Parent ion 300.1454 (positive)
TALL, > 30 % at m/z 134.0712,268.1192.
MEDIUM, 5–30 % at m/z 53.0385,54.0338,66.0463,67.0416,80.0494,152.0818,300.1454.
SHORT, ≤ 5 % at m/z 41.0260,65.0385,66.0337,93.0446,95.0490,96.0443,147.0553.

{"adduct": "[M+H]+", "neutral_mass": "299.1382", "formula": "C15H17N5O2", "fragments": "268.1192 C14H14N5O+, 134.0712 C7H8N3+, 67.0416 C4H5N+, 54.0338 C3H4N+, 53.0385 C4H5+", "smiles": "o1c(NC2CCc3nc(COC)nn3C2)nc2ccccc12", "instrument": "Orbitrap ID-X, MSn scans merged into one pseudo-MS2", "collision_energy": "NCE 20/30/40/60 merged"}
